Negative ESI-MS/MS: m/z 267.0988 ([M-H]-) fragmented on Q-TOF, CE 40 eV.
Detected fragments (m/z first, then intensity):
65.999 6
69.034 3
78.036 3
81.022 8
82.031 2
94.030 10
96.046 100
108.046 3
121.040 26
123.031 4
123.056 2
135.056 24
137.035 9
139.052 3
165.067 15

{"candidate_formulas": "C12H16N2O5 (+0.6 ppm), C9H17FN2O6 (-3.7 ppm), C10H15F3N2O3 (+9.7 ppm); 23 CHNOPSFCl formulas within 10 ppm", "formula": "C12H16N2O5", "fragments": "165.067 C8H9N2O2-, 137.035 C6H5N2O2-, 135.056 C7H7N2O-, 121.040 C6H5N2O-, 96.046 C5H6NO-, 94.030 C5H4NO-, 81.022 C4H3NO-, 65.999 C3NO-", "smiles": "Cc1noc(C)c1C(=O)N1CCOCC1CC(=O)O"}
